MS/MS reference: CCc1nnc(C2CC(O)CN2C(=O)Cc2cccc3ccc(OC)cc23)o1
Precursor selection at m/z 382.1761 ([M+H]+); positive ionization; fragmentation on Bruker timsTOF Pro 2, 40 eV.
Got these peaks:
68.050[103]; 86.061[717]; 99.056[145]; 128.062[31]
156.057[25]; 171.081[999]; 199.076[25]
Ion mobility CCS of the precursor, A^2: 183.5
